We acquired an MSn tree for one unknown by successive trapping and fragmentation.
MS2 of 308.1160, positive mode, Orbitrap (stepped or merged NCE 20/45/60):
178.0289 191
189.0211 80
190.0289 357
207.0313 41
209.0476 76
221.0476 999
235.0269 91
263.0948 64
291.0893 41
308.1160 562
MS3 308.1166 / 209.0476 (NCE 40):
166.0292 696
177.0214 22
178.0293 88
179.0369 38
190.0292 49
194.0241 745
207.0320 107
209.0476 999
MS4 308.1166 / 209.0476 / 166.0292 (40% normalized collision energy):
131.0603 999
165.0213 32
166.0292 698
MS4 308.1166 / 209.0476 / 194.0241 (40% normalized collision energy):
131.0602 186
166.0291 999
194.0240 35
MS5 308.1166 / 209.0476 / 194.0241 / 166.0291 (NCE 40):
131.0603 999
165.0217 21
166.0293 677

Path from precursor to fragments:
C15H19ClN3O2+, minus C5H9NO gives C10H10ClN2O+, minus C2H3O gives C8H7ClN2+
C15H19ClN3O2+, minus C5H9NO gives C10H10ClN2O+, minus CH3 gives C9H7ClN2O+, minus CO gives C8H7ClN2+
1. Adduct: [M+H]+
2. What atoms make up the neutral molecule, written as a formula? C15H18ClN3O2
3. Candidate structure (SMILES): COc1ccc2ncc(Cl)c(NCC(C)(C)C(N)=O)c2c1
